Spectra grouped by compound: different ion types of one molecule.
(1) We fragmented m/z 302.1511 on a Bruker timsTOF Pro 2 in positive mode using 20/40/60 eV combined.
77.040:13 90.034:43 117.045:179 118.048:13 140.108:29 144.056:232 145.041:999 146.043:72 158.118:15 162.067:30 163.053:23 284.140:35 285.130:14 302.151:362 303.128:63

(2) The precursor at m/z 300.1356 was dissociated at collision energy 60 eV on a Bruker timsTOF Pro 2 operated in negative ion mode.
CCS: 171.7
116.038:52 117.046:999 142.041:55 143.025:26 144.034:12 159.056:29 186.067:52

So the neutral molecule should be 301.1438 from 302.1511 as [M+H]+; 301.1429 from 300.1356 as [M-H]-.
Formula	C16H19N3O3
Fragments	from the [M+H]+ precursor, 284.140 C16H18N3O2+, 145.041 C8H5N2O+, 144.056 C8H6N3+, 117.045 C7H5N2+, 90.034 C6H4N+
Smiles	C1CC2(CCO1)C(O)CC2NC(=O)c1c[nH]c2cccnc12
